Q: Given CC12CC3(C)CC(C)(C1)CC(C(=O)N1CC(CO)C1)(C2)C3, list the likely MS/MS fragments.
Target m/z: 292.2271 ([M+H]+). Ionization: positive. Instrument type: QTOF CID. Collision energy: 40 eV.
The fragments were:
medium (5-30%): 95.0857 / 107.0858 / 135.1172 [C10H15+] / 175.1486 [C13H19+] / 234.1860 [C15H24NO+]
tall (30-100%): 121.1015 [C9H13+] / 177.1643 [C13H21+] / 292.2276 [C18H30NO2+]
